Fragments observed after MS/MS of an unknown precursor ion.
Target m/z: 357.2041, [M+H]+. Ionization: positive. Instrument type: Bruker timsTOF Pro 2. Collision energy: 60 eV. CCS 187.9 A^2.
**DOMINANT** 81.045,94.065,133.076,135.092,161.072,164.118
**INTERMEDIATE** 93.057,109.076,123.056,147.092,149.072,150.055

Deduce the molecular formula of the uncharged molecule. C18H24N6O2. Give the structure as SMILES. Cc1c(C2C(C(=O)N(C)Cc3ncc[nH]3)CC(=O)N2C2CC2)cnn1C.
